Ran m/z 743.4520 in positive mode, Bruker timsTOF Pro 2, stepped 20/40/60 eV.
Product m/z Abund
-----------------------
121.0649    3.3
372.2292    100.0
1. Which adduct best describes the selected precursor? [2M+H]+
2. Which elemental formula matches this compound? C21H29N3O3
3. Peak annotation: 372.2292 C21H30N3O3+; 121.0649 C8H9O+
4. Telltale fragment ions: 121.0649 = methoxybenzyl
5. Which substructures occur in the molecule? amide, alcohol, methoxy, benzene ring, pyridine
6. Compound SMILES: COc1ccc(CN(C(=O)c2ccnc(N(C)C)c2)C(CO)C(C)C)cc1
